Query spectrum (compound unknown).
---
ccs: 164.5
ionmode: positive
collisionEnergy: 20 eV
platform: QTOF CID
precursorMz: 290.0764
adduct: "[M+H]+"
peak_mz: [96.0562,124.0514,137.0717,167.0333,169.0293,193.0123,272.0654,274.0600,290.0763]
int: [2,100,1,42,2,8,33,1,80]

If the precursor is [M+H]+, then M = 290.0764 - 1.0073 = 289.0691 Da.
formula_candidates=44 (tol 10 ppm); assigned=C14H12FN3OS; error=+2.1 ppm; rdbe=10
Subformula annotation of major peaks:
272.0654 C14H11FN3S+, loss of water (H2O)
193.0123 C10H6FOS+, loss of C4H7N3
167.0333 C9H8FS+, loss of C5H5N3O
124.0514 C5H6N3O+, loss of C9H7FS
The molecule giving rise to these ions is c1ccc2sc(C(=O)Nc3ccn(C)n3)c(C)c2c1F (C14H12FN3OS).
